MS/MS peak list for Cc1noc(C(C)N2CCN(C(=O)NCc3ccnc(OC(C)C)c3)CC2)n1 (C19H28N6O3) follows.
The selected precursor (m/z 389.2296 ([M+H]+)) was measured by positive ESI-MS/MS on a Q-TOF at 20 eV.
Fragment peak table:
113.1082   14;
197.1405   23;
263.1507   100;
305.1975   21;
389.2303   23
